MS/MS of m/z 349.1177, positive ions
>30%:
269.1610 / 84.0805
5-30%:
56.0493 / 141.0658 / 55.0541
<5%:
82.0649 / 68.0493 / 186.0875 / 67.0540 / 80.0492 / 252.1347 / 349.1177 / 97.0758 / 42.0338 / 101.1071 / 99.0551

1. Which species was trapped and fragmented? [M+H]+
2. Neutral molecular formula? C12H20N4O6S
3. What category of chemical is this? Organic acids and derivatives > Carboxylic acids and derivatives
4. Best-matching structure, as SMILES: O=C(NC1CCNCC1)C1CCC2CN1C(=O)N2OS(=O)(=O)O
5. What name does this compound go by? Relebactam
6. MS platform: Orbitrap ID-X
7. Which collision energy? merged NCE 15/20/60
